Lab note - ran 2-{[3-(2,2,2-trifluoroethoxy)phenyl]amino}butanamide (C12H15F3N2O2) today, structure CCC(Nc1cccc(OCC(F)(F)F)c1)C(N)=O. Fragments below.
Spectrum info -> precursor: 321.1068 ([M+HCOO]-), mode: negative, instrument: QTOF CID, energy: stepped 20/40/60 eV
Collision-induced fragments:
92.025:6[C6H4O-] 255.094:100[C12H13F2N2O2-] 255.100:22 275.100:29[C12H14F3N2O2-]
Ion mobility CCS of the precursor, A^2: 168.8
